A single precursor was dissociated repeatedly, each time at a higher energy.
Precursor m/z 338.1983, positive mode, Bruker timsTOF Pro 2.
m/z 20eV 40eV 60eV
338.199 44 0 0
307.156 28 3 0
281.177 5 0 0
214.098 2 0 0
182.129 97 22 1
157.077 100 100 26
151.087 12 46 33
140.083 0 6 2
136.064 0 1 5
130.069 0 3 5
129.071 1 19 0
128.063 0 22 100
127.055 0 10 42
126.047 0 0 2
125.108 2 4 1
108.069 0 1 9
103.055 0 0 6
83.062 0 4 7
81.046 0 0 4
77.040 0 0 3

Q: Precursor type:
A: [M+H]+
Q: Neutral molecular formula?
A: C19H23N5O
Q: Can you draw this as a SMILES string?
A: CC(C)c1cc(C(=O)N(C)Cc2cc(-c3ccccc3)[nH]n2)n(C)n1
Q: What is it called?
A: N,1-dimethyl-N-[(5-phenyl-1H-pyrazol-3-yl)methyl]-3-(propan-2-yl)-1H-pyrazole-5-carboxamide
